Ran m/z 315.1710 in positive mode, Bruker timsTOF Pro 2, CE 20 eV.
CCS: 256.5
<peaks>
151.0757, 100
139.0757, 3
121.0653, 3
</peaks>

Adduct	[M+H]+
Formula	C18H22N2O3
Precursor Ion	C18H23N2O3+
Fragments	151.0757 C9H11O2+
Diagnostic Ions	121.0653 = methoxybenzyl
Groups	methoxy, urea, benzene ring
Smiles	COc1ccc(CNC(=O)NCCc2ccccc2)c(OC)c1
